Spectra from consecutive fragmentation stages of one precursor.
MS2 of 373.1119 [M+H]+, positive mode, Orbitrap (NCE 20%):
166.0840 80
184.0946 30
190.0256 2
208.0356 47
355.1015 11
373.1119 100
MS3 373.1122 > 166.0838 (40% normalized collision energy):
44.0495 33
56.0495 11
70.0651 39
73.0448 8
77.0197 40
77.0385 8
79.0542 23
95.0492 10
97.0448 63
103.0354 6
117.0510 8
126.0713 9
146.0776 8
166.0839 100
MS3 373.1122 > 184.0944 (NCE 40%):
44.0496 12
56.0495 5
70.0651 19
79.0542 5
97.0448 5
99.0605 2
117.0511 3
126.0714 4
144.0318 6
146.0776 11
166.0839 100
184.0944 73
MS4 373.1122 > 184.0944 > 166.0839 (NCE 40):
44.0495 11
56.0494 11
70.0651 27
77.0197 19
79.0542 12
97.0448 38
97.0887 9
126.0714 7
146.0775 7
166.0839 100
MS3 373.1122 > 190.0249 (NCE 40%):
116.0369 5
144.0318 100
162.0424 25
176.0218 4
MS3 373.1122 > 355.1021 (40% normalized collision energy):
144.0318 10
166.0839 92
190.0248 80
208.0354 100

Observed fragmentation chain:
C15H16F3N4O4+ -(C8H5N3O4)-> C7H11F3N+
C15H16F3N4O4+ -(C8H3N3O3)-> C7H13F3NO+ -(H2O)-> C7H11F3N+
C15H16F3N4O4+ -(C7H12F3NO)-> C8H4N3O3+
C15H16F3N4O4+ -(H2O)-> C15H14F3N4O3+
{"formula": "C15H15F3N4O4", "smiles": "c12ccc([N+](=O)[O-])cc1c(C(=O)N1CCC(C(F)(F)F)C(CO)C1)n[nH]2", "name": "[1-(5-nitro-1H-indazole-3-carbonyl)-4-(trifluoromethyl)piperidin-3-yl]methanol"}
